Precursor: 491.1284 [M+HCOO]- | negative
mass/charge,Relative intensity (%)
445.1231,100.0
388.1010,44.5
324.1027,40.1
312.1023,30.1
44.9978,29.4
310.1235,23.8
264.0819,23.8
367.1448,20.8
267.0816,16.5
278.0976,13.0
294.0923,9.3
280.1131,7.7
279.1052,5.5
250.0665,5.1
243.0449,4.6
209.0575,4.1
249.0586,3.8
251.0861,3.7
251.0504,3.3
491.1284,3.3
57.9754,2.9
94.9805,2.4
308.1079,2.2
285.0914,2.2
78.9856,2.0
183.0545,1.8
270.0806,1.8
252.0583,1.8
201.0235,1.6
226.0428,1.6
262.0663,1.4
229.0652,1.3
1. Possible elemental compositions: C22H23FN2O5S (-2.2 ppm), C23H27O5PS (-3.3 ppm), C14H24F2N4O8S (+4.3 ppm), C13H23ClF3N8O2P (-4.5 ppm); 148 CHNOPSFCl formulas within 5 ppm
2. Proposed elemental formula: C22H23FN2O5S
3. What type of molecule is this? 2-arylbenzofuran flavonoids
4. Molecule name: Nesbuvir
5. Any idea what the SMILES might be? OCCN(c1cc2oc(-c3ccc(F)cc3)c(C(=O)NC)c2cc1C1CC1)S(C)(=O)=O
6. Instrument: Orbitrap ID-X, MSn scans merged into one pseudo-MS2
7. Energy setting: merged NCE 15/20/40/60
